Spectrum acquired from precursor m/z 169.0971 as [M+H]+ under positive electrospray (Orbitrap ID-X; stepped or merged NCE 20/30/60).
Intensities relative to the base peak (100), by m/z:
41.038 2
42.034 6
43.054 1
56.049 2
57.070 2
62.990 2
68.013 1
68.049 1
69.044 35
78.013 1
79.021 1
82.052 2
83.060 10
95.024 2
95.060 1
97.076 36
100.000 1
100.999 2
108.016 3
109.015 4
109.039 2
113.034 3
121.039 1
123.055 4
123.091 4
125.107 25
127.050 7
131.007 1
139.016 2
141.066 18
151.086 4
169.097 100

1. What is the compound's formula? C8H12N2O2
2. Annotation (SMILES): CCc1c(C(=O)O)cnn1CC
